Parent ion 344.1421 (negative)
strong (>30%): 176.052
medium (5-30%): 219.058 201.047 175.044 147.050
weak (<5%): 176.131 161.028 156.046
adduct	[M-H]-
neutral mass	345.1489
candidate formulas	C18H20FN3O3 (+1.5 ppm), C11H28N3O5PS (+1.9 ppm), C14H26ClF2NO4 (-7.1 ppm); 59 CHNOPSFCl formulas within 10 ppm
formula	C18H20FN3O3
groups	amide; benzene ring; pyridine; pyrrolidine; aryl fluoride
smiles	Cc1cc(F)cc2c(=O)c(C(=O)NCCC(=O)N3CCCC3)c[nH]c12
instrument	Bruker timsTOF Pro 2
collision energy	60 eV
ccs	179.3
